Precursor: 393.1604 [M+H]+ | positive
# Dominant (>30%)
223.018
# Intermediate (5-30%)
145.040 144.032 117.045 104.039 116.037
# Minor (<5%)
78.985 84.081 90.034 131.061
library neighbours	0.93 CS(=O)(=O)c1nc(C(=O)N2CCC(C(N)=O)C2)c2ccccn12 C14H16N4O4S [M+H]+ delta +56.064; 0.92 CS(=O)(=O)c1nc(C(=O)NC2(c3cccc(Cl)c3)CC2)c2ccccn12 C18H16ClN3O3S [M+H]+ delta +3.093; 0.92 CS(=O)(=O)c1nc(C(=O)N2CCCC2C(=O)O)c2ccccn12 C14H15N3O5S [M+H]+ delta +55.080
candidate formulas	C18H21F5N2O2 (+2.1 ppm), C18H24N4O4S (+3.3 ppm), C17H27Cl2FN4O (-3.8 ppm), C13H28ClF2N4O3P (-6.2 ppm), C18H27F3N2S2 (-9.3 ppm); 131 CHNOPSFCl formulas within 10 ppm
formula	C18H24N4O4S
precursor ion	C18H25N4O4S+
smiles	CCNC(=O)CC1CCCCN1C(=O)c1nc(S(C)(=O)=O)n2ccccc12
instrument	Bruker timsTOF Pro 2
collision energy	60 eV
ccs	193.4
